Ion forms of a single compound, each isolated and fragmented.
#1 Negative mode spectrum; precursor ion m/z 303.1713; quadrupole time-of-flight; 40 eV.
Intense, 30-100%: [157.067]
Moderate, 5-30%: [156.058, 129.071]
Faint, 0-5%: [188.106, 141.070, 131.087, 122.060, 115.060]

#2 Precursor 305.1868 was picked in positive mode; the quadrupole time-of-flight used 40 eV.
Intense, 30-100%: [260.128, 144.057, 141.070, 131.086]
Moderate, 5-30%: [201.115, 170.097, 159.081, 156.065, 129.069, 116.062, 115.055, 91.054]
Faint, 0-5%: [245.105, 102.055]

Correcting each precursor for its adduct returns 304.1786 from 303.1713 as [M-H]-, 304.1795 from 305.1868 as [M+H]+.
- What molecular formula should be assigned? C17H24N2O3
- Fragmentation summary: from the [M-H]- precursor, 157.067 C11H9O-, 156.058 C11H8O-, 131.087 C10H11-, 129.071 C10H9-
- Enter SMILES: Cc1ccccc1C1CC1C(=O)N(CCN(C)C)CC(=O)O
